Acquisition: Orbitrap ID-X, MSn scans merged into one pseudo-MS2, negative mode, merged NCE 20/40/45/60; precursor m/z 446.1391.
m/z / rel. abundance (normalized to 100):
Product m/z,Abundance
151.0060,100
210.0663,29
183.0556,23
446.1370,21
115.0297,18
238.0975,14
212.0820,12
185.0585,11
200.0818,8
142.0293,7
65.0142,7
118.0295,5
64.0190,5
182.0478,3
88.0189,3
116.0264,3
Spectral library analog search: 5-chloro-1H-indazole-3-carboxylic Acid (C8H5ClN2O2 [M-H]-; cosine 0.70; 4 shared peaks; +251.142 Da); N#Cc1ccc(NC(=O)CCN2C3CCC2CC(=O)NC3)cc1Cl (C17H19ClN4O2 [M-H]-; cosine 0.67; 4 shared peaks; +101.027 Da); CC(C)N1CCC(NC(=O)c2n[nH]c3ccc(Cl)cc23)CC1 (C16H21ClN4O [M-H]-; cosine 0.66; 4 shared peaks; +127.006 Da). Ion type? [M-H]-. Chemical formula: C24H22ClN5O2. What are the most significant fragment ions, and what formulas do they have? 238.0975 C14H12N3O-, 212.0820 C12H10N3O-, 210.0663 C12H8N3O-, 183.0556 C11H7N2O-, 142.0293 C9H4NO-, 118.0295 C7H4NO-, 115.0297 C7H3N2-, 64.0190 C4H2N-. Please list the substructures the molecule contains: amide, methoxy, nitrile, benzene ring, piperidine, pyrimidine, aryl chloride. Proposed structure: COc1ccc(-c2cc(N3CCC(C(=O)Nc4cc(Cl)ccc4C#N)CC3)ncn2)cc1.
